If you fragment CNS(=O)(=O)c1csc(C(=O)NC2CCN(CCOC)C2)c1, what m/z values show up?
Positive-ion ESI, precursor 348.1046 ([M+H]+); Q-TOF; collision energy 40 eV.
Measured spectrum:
- abundant: 203.979 [C6H6NO3S2+] / 96.081 [C6H10N+]
- less abundant: 348.104 [C13H22N3O4S2+] / 316.079 [C12H18N3O3S2+] / 174.952 [C5H3O3S2+] / 128.107 [C7H14NO+] / 88.076 [C4H10NO+] / 70.066 [C4H8N+]
- low abundance: 318.077 / 273.036 [C10H13N2O3S2+] / 205.974 / 126.092 [C7H12NO+] / 112.021 [C5H6NS+] / 94.066 [C6H8N+] / 82.995 [C4H3S+] / 68.050 [C4H6N+]
